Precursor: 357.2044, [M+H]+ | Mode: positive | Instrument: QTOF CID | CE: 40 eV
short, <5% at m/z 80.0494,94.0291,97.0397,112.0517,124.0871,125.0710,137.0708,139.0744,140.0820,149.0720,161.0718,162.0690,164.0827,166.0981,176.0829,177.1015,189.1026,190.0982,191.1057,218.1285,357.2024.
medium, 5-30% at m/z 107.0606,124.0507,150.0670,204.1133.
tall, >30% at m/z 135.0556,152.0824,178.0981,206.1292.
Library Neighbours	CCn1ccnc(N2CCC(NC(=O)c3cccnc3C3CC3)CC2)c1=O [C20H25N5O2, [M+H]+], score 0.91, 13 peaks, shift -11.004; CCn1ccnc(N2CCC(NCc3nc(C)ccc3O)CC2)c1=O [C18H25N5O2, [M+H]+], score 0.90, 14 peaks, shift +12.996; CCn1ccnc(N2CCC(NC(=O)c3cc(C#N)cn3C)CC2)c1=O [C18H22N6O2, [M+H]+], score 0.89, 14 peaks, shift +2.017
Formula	C18H24N6O2
Precursor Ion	C18H25N6O2+
Fragments	206.1292 C11H16N3O+, 178.0981 C9H12N3O+, 152.0824 C7H10N3O+, 135.0556 C7H7N2O+, 107.0606 C6H7N2+
Groups	amide, piperidine, pyrimidine
Smiles	CCn1ccnc(N2CCC(NC(=O)c3cnc(C)nc3C)CC2)c1=O
Name	N-[1-(4-ethyl-3-oxo-3,4-dihydropyrazin-2-yl)piperidin-4-yl]-2,4-dimethylpyrimidine-5-carboxamide
